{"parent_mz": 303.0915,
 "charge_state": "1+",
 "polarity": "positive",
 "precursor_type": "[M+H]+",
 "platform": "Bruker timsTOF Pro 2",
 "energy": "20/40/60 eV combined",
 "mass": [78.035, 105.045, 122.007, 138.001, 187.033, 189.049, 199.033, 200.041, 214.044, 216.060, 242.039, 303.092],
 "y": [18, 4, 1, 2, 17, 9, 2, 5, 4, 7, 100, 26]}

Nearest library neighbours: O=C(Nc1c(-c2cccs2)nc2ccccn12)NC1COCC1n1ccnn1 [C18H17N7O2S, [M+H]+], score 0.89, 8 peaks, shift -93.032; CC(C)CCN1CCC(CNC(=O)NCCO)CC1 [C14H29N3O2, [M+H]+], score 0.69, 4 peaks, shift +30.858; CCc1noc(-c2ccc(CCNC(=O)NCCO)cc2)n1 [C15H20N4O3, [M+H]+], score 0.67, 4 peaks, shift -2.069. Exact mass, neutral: 302.0837. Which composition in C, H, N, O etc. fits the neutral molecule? C14H14N4O2S. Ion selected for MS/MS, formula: C14H15N4O2S+. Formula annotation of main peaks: 242.039 C12H8N3OS+; 216.060 C11H10N3S+; 214.044 C11H8N3S+; 200.041 C11H8N2S+. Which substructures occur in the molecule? alcohol, urea, pyridine, thiophene, imidazole. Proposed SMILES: c1(-c2nc3ccccn3c2NC(=O)NCCO)cccs1.
